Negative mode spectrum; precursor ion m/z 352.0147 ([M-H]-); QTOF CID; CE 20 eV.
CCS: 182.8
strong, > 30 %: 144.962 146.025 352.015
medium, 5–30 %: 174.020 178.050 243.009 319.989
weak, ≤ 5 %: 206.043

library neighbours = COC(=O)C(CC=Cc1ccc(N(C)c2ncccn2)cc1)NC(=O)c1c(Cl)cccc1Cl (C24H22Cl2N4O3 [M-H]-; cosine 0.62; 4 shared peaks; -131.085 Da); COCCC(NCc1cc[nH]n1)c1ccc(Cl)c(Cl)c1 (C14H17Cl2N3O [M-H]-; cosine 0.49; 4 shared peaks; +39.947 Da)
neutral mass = 353.0222
candidate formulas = C16H13Cl2NO4 (-0.5 ppm), C14H18Cl2FNS2 (-6.2 ppm), C17H5F2N3O4 (-8.0 ppm), C10H10ClF6N3S (+9.0 ppm), C17H11ClF3NS (-9.4 ppm); 126 CHNOPSFCl formulas within 10 ppm
formula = C16H13Cl2NO4
smiles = COC(=O)COc1cccc(NC(=O)c2cc(Cl)ccc2Cl)c1
